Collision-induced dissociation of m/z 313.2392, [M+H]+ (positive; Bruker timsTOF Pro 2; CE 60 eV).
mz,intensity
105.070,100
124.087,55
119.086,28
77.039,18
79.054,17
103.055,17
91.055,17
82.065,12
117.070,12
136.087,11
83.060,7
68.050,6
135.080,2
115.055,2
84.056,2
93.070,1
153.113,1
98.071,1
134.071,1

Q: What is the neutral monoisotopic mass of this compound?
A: 312.2314
Q: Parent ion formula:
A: C19H29N4+
Q: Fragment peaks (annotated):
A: 124.087 C6H10N3+, 119.086 C9H11+, 105.070 C8H9+, 103.055 C8H7+, 91.055 C7H7+, 82.065 C5H8N+, 79.054 C6H7+, 77.039 C6H5+
Q: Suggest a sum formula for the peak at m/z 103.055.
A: C8H7+
Q: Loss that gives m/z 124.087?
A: C13H19N
Q: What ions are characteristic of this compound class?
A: 91.055 = benzyl/tropylium; 77.039 = phenyl
Q: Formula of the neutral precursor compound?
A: C19H28N4
Q: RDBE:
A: 8
Q: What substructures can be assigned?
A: secondary amine, benzene ring
Q: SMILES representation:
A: Cc1ccccc1C(NCc1nnc(C2CC2)n1C)C(C)(C)C
